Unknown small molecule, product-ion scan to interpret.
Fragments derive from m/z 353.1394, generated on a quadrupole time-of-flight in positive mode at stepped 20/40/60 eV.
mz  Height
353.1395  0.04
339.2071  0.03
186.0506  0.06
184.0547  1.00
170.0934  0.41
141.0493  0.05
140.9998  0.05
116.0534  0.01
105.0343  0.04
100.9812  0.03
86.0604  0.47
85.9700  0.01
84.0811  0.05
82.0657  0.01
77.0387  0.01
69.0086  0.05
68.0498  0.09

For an [M+H]+ ion, the uncharged species has mass 353.1394 - 1.0073 = 352.1321 Da.
formula_candidates=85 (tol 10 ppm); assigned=C14H20N6O3S; error=+1.0 ppm; rdbe=8
Product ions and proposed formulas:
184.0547 C7H10N3OS+, loss of C7H11N3O2
170.0934 C7H12N3O2+, loss of C7H9N3OS
141.0493 C6H9N2S+, loss of C8H12N4O3
86.0604 C4H8NO+, loss of C10H13N5O2S
69.0086 C2HN2O+, loss of C12H20N4O2S
68.0498 C4H6N+, loss of C10H15N5O3S
Substructure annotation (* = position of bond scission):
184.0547 *C(=O)Nc1nnc(CCCC)s1
170.0934 *N1CC(O)CC1c1nc(C)no1
141.0493 *c1nnc(CCCC)s1
86.0604 *C1CC(O)CN1*
The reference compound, CCCCc1nnc(NC(=O)N2CC(O)CC2c2nc(C)no2)s1, has the formula C14H20N6O3S.
